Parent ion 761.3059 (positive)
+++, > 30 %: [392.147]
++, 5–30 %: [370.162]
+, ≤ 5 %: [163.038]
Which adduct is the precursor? [2M+Na]+. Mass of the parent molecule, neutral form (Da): 369.1576. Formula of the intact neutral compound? C21H23NO5. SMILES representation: CC(C)N(Cc1ccccc1)C(=O)COC(=O)c1ccc2c(c1)OCCO2. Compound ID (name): [benzyl(propan-2-yl)carbamoyl]methyl 2,3-dihydro-1,4-benzodioxine-6-carboxylate. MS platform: Bruker timsTOF Pro 2. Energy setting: 40 eV. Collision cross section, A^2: 275.0.
